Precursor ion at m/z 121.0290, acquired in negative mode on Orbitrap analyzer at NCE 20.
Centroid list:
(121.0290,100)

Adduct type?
[M-H]-
Uncharged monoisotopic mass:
122.0368
Candidate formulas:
C2H7ClN4 (+2.9 ppm), C7H6O2 (-4.1 ppm)
Best-fit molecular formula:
C7H6O2
